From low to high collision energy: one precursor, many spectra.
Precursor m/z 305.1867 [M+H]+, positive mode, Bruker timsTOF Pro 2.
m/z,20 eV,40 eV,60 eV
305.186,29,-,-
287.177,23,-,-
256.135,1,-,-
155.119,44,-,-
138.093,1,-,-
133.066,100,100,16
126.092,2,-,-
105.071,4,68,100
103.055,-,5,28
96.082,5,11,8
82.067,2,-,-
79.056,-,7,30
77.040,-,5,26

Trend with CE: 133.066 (C9H9O+) dominant early, 105.071 (C8H9+) dominant late.
{"formula": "C17H24N2O3", "smiles": "C(=O)(c1cc(C)ccc1C)N1CCCC(O)(CC(=O)NC)C1"}
